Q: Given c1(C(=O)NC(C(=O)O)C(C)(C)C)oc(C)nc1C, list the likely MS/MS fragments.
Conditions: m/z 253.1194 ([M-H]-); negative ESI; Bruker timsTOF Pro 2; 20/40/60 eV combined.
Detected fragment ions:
* 82.031 -> 11
* 96.046 -> 86
* 124.040 -> 3
* 152.059 -> 4
* 156.067 -> 3
* 167.119 -> 2
* 209.129 -> 12
* 253.120 -> 100
CCS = 165.4
